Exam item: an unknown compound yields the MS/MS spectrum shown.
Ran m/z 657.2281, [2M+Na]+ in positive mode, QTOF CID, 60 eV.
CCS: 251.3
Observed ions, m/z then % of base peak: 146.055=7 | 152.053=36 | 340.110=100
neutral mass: 317.1198
precursor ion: C32H38N6NaO4S2+
fragments: 152.053 C8H10NS+
formula: C16H19N3O2S
rdbe: 9
groups: amide; thiazole
smiles: O=C(NC1(c2nccs2)CCCC1)c1noc2c1CCCC2
name: N-[1-(1,3-thiazol-2-yl)cyclopentyl]-4,5,6,7-tetrahydro-1,2-benzoxazole-3-carboxamide
